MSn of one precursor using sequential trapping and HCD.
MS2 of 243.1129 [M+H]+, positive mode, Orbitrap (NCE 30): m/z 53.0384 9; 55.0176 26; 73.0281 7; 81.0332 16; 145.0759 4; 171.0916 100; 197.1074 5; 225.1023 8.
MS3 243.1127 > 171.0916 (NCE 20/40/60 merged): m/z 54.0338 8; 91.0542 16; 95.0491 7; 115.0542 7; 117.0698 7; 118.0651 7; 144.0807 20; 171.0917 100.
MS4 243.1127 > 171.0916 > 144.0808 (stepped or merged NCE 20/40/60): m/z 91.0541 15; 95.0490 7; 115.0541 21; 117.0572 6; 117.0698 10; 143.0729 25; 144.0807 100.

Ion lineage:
C14H15N2O2+ -(C3H4O2)-> C11H11N2+ -(CHN)-> C10H10N+
1. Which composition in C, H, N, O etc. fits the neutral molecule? C14H14N2O2
2. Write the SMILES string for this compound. O=C(O)C1CCC1n1cc(-c2ccccc2)cn1
